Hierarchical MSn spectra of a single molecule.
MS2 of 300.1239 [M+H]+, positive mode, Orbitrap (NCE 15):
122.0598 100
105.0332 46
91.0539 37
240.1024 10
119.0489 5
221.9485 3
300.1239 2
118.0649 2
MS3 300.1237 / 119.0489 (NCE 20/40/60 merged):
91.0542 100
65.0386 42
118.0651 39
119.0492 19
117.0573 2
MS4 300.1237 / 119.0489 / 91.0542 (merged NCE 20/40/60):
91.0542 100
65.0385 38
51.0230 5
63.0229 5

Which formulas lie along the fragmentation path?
C17H18NO4+, minus C9H11NO3 gives C8H7O+, minus CO gives C7H7+
Assigned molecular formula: C17H17NO4
Class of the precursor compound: Benzenoids > Benzene and substituted derivatives > Benzoic acids and derivatives
Suggested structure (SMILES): c1ccccc1C(NC(=O)c1ccccc1)C(O)C(=O)OC
